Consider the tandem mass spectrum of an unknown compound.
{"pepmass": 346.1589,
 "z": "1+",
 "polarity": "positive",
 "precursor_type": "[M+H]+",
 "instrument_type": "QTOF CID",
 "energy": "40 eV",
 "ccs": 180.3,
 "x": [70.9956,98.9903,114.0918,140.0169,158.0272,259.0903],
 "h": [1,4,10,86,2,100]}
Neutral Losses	C4H9NO (morpholine) to 259.0903
Formula	C18H23N3O2S
Smiles	C1CN(CCN(C(=O)c2nc(C)sc2C)c2ccccc2)CCO1
